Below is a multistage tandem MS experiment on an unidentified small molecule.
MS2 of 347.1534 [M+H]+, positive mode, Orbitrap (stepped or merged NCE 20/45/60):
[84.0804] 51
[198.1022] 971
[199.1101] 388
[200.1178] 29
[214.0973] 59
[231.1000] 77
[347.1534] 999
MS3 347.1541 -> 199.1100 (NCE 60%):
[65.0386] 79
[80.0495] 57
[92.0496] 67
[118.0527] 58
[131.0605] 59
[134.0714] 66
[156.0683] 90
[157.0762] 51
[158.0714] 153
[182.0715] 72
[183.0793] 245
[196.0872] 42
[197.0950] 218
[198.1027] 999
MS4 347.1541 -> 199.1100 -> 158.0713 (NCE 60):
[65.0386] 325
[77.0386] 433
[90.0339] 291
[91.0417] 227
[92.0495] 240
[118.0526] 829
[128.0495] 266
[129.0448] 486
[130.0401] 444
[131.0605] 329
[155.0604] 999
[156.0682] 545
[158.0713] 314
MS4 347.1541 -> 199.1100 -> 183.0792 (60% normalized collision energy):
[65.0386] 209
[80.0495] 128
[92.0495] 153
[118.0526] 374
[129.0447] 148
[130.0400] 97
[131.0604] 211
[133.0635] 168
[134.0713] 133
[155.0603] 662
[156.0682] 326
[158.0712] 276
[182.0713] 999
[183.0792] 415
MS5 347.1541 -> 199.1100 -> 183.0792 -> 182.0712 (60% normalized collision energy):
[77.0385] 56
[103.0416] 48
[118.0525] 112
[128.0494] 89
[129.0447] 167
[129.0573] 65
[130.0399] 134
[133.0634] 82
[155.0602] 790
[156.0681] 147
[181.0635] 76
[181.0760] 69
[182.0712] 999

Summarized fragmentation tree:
C17H23N4O2S+ -(C5H10NO2S)-> C12H13N3+ -(C3H5)-> C9H8N3+
C17H23N4O2S+ -(C5H10NO2S)-> C12H13N3+ -(CH4)-> C11H9N3+ -(H)-> C11H8N3+
Question: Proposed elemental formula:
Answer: C17H22N4O2S
Question: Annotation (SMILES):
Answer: Cc1cc(C)nc(Nc2ccc(S(=O)(=O)N3CCCCC3)cc2)n1
